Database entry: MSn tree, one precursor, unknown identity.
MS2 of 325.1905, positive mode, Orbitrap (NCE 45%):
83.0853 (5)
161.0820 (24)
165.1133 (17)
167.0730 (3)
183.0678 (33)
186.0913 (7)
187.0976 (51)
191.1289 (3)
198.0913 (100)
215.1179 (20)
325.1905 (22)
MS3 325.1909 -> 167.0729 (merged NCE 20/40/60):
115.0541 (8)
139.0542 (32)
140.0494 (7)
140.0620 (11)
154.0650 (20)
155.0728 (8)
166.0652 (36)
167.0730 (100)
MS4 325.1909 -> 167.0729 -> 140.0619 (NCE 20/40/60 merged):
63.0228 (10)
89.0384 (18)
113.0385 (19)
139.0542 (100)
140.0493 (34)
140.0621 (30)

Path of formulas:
C20H25N2O2+ -(C8H16NO2)-> C12H9N+ -(CHN)-> C11H8+
Q: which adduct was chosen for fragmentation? [M+H]+. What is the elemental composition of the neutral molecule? C20H24N2O2. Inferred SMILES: COc1ccc(-c2ncccc2CNC(=O)CC2CCCC2)cc1. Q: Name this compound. 2-CYCLOPENTYL-N-{[2-(4-METHOXYPHENYL)PYRIDIN-3-YL]METHYL}ACETAMIDE.
